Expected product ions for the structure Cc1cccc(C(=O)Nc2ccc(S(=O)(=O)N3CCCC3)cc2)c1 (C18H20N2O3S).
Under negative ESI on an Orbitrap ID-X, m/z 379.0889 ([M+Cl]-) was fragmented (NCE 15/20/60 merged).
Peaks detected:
[122.0241:325]  [209.0836:484]  [225.0787:87]  [343.1121:999] [C18H19N2O3S-]
